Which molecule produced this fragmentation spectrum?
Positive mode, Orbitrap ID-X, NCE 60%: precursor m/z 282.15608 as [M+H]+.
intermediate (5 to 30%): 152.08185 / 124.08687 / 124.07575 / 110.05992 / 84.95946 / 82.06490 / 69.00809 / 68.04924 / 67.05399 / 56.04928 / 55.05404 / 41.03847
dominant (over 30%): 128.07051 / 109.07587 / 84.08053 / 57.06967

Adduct [M+H]+ -> M = 282.15608 - 1.0073 = 281.1488 Da
Mass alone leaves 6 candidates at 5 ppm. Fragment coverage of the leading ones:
C12H19N5O3 0.0 ppm, 99%
C10H21F2N5S +0.8 ppm, 74%
C7H20ClN9O +3.1 ppm, 59%
C9H20FN5O4 -4.0 ppm, 70%
m/z 128.07051 unexplained by C10H21F2N5S; explained by C12H19N5O3 as C6H10NO2+.
Formula C12H19N5O3 matches the most product ion signal (0.0 ppm, 6 rings plus double bonds).
Main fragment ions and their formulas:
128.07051 C6H10NO2+, loss of C6H10N4O
84.08053 C5H10N+, loss of C7H10N4O3; tetrahydropyridinium (piperidine type)
82.06490 C5H8N+, loss of C7H12N4O3
67.05399 C5H7+, loss of C7H13N5O3
57.06967 C4H9+, loss of C8H11N5O3; butyl cation
56.04928 C3H6N+, loss of C9H14N4O3
55.05404 C4H7+, loss of C8H13N5O3
Interpreted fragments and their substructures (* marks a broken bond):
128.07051 *N1CCCCC1C(=O)O
84.08053 *C1CCCCN1*
82.06490 *C1CCCCN1*
57.06967 *C(C)(C)C
Structure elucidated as CC(C)(C)n1nnc(C(=O)N2CCCCC2C(=O)O)n1; its formula is C12H19N5O3.
